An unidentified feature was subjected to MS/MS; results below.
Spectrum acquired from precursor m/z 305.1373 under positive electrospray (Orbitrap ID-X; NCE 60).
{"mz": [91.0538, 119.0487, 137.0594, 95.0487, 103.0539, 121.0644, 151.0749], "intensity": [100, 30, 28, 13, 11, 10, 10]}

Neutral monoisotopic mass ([M+H]+): 305.1373 - 1.0073 = 304.1300 Da
At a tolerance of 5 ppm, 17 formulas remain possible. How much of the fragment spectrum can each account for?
C11H21N4O4P -0.1 ppm, 100%
C10H17FN6O4 +1.6 ppm, 100%
C17H20O5 -3.5 ppm, 100%
C15H19F3O3 +4.6 ppm, 100%
Candidate C17H20O5 preferred (-3.5 ppm, RDBE 8); candidates such as C15H19F3O3 achieve the same coverage only with more heteroatom kinds.
Major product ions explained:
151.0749 C9H11O2+, loss of C8H10O3
137.0594 C8H9O2+, loss of C9H12O3
121.0644 C8H9O+, loss of C9H12O4
119.0487 C8H7O+, loss of C9H14O4
103.0539 C8H7+, loss of C9H14O5
95.0487 C6H7O+, loss of C11H14O4
91.0538 C7H7+, loss of C10H14O5; benzyl/tropylium
Cleavage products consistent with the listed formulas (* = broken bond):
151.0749 *CCc1ccc(O)c(OC)c1
137.0594 *Cc1ccc(O)c(OC)c1
95.0487 *c1ccc(O)c(*)c1
The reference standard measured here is Dendrophenol, C17H20O5, COc1cc(CCc2cc(OC)c(O)c(OC)c2)ccc1O.
From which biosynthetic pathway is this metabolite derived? Shikimates and Phenylpropanoids; Stilbenoids; Monomeric stilbenes
